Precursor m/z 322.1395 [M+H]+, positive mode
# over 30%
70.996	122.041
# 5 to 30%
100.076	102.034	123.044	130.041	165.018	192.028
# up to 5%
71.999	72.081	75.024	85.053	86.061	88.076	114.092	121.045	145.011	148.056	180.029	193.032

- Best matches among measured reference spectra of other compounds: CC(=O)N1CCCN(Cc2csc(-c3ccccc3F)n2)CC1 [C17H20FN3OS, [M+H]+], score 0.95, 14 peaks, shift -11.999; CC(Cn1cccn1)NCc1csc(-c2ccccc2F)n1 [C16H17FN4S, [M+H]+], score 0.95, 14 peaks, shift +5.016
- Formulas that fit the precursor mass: C12H23ClF3NO3 (+1.1 ppm), C16H20FN3OS (+3.5 ppm), C10H22F3N3O3S (-3.7 ppm), C13H24NO6P (-5.9 ppm); 40 CHNOPSFCl formulas within 10 ppm
- Elemental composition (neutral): C16H20FN3OS
- Key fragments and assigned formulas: 192.028 C10H7FNS+; 114.092 C6H12NO+; 100.076 C5H10NO+; 88.076 C4H10NO+
- Putative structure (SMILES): CN1CCOC(CNCc2csc(-c3ccccc3F)n2)C1
- Instrument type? Bruker timsTOF Pro 2
- Energy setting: 60 eV
- Collision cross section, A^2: 167.6
